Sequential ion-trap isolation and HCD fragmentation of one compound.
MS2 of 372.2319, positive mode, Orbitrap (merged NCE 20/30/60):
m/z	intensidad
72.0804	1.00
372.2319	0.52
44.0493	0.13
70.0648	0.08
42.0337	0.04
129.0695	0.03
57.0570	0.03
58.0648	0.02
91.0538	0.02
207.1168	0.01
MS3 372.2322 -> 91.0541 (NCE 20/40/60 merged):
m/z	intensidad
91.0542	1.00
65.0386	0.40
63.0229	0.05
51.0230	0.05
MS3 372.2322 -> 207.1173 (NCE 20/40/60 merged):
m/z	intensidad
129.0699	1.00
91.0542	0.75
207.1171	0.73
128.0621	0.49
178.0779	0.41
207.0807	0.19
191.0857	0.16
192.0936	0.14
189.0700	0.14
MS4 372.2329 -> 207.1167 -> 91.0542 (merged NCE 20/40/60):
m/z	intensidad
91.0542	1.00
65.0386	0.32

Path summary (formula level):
C26H30NO+ -(C19H23NO)-> C7H7+
C26H30NO+ -(C10H15NO)-> C16H15+ -(C9H8)-> C7H7+
What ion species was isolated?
[M+H]+
State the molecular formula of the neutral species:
C26H29NO
Any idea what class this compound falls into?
Phenylpropanoids and polyketides / Stilbenes
What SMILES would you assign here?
c1ccc(C(=C(CC)c2ccccc2)c2ccc(OCCN(C)C)cc2)cc1
Which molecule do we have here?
tamoxifen
